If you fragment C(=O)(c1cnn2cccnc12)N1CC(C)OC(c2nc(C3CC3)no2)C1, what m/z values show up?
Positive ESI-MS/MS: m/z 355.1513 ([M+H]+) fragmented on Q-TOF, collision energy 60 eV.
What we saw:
# 30-100%
146.035 [C7H4N3O+] / 118.041 [C6H4N3+]
# 5-30%
91.030 [C5H3N2+]
# 0-5%
135.044 / 66.034 [C4H4N+]
CCS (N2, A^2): 184.4
